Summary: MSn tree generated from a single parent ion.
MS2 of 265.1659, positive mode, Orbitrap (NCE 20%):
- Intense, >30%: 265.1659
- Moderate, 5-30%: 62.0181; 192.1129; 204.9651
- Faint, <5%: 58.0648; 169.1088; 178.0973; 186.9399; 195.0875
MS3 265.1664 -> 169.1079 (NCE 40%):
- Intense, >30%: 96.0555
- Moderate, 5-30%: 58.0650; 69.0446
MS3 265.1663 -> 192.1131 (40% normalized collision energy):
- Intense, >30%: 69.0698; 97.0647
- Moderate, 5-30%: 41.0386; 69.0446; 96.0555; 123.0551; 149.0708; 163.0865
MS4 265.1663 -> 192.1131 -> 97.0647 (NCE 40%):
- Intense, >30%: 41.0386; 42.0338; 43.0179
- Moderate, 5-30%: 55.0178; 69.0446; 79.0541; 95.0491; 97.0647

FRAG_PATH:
C13H21N4O2+ -(C6H8O)-> C7H13N4O+
C13H21N4O2+ -(C3H7NO)-> C10H14N3O+ -(C4H5N3)-> C6H9O+
Adduct	[M+H]+
Formula	C13H20N4O2
Smiles	CN(C)C(=O)Cn1cc(NC(=O)C2CC2(C)C)cn1
